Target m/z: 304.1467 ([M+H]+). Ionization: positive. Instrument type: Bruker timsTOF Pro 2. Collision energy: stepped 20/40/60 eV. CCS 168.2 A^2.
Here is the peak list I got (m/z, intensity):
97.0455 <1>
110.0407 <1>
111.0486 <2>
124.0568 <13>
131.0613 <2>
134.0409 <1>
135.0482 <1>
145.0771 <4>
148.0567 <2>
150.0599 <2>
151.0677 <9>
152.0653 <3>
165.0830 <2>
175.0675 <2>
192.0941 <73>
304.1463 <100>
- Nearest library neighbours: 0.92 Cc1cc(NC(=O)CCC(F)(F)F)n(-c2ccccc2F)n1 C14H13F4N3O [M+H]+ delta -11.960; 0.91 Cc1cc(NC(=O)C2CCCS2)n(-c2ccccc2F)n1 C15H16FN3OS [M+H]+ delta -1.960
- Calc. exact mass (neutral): 303.1383
- Which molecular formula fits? C16H18FN3O2
- MS2 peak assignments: 192.0941 C10H11FN3+
- Lost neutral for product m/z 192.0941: C6H8O2
- Predicted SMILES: Cc1cc(NC(=O)C2CCOCC2)n(-c2ccccc2F)n1
